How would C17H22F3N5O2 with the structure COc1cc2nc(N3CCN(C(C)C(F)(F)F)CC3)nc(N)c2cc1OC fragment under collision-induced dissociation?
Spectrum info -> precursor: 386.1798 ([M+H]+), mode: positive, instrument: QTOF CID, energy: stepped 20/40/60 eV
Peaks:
140.069 3 C5H9F3N+
203.094 6
204.081 3
231.089 28 C11H11N4O2+
233.104 4 C11H13N4O2+
247.120 37 C12H15N4O2+
257.104 6 C13H13N4O2+
273.136 4 C14H17N4O2+
370.150 3 C16H19F3N5O2+
386.181 100 C17H23F3N5O2+
CCS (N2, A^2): 193.5
